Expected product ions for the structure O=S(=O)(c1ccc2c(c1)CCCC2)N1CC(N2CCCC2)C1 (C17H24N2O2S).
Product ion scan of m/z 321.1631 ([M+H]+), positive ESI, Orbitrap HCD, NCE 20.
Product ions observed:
[
321.163, 100
110.096, 13
98.096, 7
195.047, 4
84.081, 4
]
